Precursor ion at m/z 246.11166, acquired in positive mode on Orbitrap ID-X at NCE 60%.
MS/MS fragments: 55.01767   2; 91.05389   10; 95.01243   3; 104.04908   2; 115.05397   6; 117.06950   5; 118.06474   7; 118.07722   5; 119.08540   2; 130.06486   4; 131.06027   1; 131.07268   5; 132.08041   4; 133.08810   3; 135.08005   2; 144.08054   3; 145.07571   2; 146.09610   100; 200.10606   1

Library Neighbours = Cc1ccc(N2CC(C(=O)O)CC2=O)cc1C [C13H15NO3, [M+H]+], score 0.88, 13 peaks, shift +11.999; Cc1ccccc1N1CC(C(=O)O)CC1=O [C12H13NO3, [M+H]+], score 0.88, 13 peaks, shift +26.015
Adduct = [M+H]+
Neutral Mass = 245.1052
Candidate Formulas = C9H15F4NO2 (+2.0 ppm), C7H12FN7O2 (+3.0 ppm), C14H15NO3 (-3.3 ppm); 7 CHNOPSFCl formulas within 5 ppm
Formula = C14H15NO3
Smiles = O=C(O)C1CC(=O)N(c2ccc3c(c2)CCC3)C1
